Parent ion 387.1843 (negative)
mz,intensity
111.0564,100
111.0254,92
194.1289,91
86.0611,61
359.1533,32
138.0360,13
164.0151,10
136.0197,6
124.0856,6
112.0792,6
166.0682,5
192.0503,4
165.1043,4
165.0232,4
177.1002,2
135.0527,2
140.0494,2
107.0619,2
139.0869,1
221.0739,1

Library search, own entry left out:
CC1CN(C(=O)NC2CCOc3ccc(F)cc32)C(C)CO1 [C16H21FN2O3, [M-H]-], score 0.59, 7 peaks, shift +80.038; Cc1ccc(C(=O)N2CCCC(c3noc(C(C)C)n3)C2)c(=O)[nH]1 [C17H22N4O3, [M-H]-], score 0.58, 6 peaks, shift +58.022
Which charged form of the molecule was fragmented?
[M-H]-
Formula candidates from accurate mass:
C14H31Cl2FN6O (-1.2 ppm), C20H25FN4O3 (+1.3 ppm), C13H28N10S2 (-6.2 ppm), C17H29FN4O3S (-7.4 ppm); 87 CHNOPSFCl formulas within 10 ppm
What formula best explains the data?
C20H25FN4O3
Propose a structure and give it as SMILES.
CC(C)c1nc(C2CCN(C(=O)NC3CCOc4ccc(F)cc43)CC2)no1
Instrument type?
Bruker timsTOF Pro 2
CE:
40 eV
Collision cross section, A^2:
202.2
